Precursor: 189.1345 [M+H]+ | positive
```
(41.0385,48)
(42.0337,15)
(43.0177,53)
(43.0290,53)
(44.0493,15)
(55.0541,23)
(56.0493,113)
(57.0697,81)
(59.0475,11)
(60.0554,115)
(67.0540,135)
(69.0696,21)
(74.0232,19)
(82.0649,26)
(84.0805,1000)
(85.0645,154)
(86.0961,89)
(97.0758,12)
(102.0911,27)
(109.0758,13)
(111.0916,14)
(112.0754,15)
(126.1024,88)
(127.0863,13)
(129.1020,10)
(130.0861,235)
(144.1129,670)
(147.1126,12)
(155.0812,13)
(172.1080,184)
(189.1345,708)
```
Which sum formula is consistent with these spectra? C7H16N4O2
Interpreted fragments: 144.1129 C6H14N3O+, 130.0861 C6H12NO2+, 84.0805 C5H10N+
Which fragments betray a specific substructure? 57.0697 = butyl cation
Which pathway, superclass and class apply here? Amino acids and Peptides > Small peptides > Aminoacids
Deduced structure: NC(N)=NCCCCC(N)C(=O)O
Name: L-Homoarginine
Which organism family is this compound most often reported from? Fabaceae
Instrument: Orbitrap ID-X, MSn scans merged into one pseudo-MS2
Which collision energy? NCE 20/30/40/60 merged
